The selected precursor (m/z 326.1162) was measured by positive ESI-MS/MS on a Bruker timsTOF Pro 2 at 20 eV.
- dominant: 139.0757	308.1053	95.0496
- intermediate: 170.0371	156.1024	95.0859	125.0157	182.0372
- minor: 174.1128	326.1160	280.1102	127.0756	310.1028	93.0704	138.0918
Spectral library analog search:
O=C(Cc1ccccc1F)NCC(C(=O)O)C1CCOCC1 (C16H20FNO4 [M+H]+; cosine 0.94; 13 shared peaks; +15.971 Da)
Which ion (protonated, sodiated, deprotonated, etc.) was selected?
[M+H]+
Formulas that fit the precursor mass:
C16H20ClNO4 (+2.6 ppm), C10H21ClN5O3P (+5.8 ppm), C10H20F4NO4P (+7.1 ppm), C7H19ClF3N7S (+8.0 ppm); 54 CHNOPSFCl formulas within 10 ppm
Anyone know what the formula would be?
C16H20ClNO4
Which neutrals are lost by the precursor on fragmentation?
H2O (water) to 308.1053
Detected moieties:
carboxylic acid, amide, benzene ring, aryl chloride
Q: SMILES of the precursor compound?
O=C(Cc1ccccc1Cl)NCC(C(=O)O)C1CCOCC1
